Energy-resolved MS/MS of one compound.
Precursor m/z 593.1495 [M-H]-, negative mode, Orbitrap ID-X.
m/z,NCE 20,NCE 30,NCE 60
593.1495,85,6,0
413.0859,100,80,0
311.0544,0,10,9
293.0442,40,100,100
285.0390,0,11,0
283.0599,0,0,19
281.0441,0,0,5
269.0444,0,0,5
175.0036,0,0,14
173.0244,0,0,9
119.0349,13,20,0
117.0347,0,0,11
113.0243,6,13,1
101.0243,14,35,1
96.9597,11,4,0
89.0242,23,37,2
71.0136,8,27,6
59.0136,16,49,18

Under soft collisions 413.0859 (C21H17O9-) leads; under hard collisions 293.0442 (C17H9O5-) leads.
{"formula": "C27H30O15", "class": "Flavonoid glycosides", "smiles": "O=c1cc(-c2ccc(O)cc2)oc2c(C3OC(CO)C(O)C(O)C3OC3OC(CO)C(O)C(O)C3O)c(O)cc(O)c12", "reported_from": "Cannabis sativa, Trollius ledebouri, among others"}
